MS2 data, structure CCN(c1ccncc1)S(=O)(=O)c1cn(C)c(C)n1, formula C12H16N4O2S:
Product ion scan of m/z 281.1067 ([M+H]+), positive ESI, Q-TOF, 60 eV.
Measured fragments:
strong (>30%): 107.061
medium (5-30%): 79.042 80.049 121.076
weak (<5%): 78.034 94.066
